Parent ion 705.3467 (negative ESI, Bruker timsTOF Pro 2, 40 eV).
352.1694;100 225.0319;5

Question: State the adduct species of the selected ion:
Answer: [2M-H]-
Question: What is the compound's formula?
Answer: C17H27N3O3S
Question: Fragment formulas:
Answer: 352.1694 C17H26N3O3S-
Question: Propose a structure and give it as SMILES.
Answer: N(C(=O)NC1CCCCCCC1)C(C)c1cccc(S(N)(=O)=O)c1
